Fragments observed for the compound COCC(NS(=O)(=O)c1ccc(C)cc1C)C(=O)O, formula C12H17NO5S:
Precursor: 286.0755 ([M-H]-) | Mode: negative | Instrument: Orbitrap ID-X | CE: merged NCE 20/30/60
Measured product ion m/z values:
Ion m/z | RA (%)
63.9619 | 33
64.9698 | 6
79.9568 | 3
105.0705 | 10
130.0655 | 4
168.0245 | 6
169.0323 | 47
184.0432 | 4
210.0588 | 100
286.0750 | 21
